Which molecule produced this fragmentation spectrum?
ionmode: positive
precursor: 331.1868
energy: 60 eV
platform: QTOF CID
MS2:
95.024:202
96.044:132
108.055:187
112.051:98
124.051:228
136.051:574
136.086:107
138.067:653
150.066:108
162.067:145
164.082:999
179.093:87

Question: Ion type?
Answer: [M+H]+
Question: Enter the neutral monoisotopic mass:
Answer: 330.1804
Question: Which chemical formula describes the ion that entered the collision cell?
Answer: C16H23N6O2+
Question: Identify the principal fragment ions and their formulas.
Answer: 164.082 C8H10N3O+, 138.067 C6H8N3O+, 136.051 C6H6N3O+, 124.051 C5H6N3O+, 95.024 C4H3N2O+
Question: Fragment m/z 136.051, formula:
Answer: C6H6N3O+
Question: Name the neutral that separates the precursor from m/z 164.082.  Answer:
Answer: C8H13N3O
Question: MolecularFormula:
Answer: C16H22N6O2
Question: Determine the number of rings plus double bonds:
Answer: 9
Question: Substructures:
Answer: amide, aniline nitrogen, piperazine, imidazole, pyrimidine
Question: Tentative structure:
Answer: C(=O)(C(C)n1ccnc1)N1CCN(c2nccc(OCC)n2)CC1
